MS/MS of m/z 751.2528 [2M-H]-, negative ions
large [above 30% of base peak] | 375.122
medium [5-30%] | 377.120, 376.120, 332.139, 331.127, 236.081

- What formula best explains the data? C18H21ClN4O3
- Which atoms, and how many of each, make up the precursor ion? C36H41Cl2N8O6-
- Please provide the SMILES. Cc1nnc2n1CC(C(=O)O)N(C(=O)CC(C)Cc1ccc(Cl)cc1)C2
- Instrument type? Bruker timsTOF Pro 2
- Collision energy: 20 eV
- CCS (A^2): 266.8
